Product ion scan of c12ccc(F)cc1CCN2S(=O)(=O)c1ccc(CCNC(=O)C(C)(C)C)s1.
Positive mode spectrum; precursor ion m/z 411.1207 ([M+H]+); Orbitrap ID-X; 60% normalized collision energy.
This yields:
137.0632,100;
136.0554,60 (C8H7FN+);
109.0445,9 (C7H6F+);
57.0696,5 (C4H9+);
110.0181,3 (C6H6S+)
